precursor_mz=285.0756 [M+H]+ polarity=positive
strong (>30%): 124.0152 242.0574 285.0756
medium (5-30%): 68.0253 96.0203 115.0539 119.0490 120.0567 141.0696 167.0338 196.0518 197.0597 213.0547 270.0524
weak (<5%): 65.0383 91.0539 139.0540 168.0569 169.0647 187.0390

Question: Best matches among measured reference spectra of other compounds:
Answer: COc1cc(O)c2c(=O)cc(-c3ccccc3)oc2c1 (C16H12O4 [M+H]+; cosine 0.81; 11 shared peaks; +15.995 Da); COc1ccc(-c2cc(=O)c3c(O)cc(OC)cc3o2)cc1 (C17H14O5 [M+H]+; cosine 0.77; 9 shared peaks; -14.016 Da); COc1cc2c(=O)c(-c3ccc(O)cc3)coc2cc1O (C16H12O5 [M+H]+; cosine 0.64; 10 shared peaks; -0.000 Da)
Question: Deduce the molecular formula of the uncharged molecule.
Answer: C16H12O5
Question: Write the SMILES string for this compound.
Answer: COc1cc(O)c2c(=O)cc(-c3ccc(O)cc3)oc2c1
Question: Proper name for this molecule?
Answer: Genkwanin
Question: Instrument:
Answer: Orbitrap ID-X, MSn scans merged into one pseudo-MS2
Question: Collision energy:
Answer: merged NCE 20/40/60
